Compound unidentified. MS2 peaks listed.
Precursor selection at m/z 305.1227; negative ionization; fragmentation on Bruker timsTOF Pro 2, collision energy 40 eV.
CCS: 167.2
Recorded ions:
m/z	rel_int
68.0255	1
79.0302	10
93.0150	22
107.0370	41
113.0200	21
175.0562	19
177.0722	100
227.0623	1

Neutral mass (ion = [M-H]-): 305.1227 + 1.0073 = 306.1300 Da.
A 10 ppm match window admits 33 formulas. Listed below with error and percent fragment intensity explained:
C12H17F3N4O2 -1.3 ppm, 91%
C15H16F2N4O +2.5 ppm, 100%
C13H21F2N2O2P -2.9 ppm, 91%
C8H13F3N10 +7.5 ppm, 100%
C10H19FN6O2S +8.3 ppm, 100%
C15H16F2N4O and C8H13F3N10 explain the fragments about equally well. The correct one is C15H16F2N4O (+2.5 ppm, RDBE 9).
Sub-formulas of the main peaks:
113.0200 C6H3F2-, loss of C9H12N4O
93.0150 C6H2F-, loss of C9H13FN4O
Fragment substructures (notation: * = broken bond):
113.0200 *c1ccc(F)cc1F
Record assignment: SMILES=O=C(Cn1ccnn1)NC1(c2ccc(F)cc2F)CCCC1; formula=C15H16F2N4O
